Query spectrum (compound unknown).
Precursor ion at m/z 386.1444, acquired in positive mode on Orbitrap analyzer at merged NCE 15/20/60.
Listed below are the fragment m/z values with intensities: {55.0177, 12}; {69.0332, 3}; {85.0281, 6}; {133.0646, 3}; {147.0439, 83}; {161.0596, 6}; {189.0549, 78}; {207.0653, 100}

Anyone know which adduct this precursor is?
[M+NH4]+
Neutral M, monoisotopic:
368.1107
Deduce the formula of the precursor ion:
C17H24NO9+
Major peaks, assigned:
207.0653 C11H11O4+; 189.0549 C11H9O3+; 147.0439 C9H7O2+
Molecular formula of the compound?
C17H20O9
Molecule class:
Carbohydrates and carbohydrate conjugates
Anyone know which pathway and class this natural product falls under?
Shikimates and Phenylpropanoids > Coumarins
Substructure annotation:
carboxylic acid, alcohol, glycoside, benzene ring, furan
What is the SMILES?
O=C(O)CCc1cc2ccoc2cc1OC1OC(CO)C(O)C(O)C1O
So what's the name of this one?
Cnidioside A
The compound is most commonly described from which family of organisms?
Apiaceae
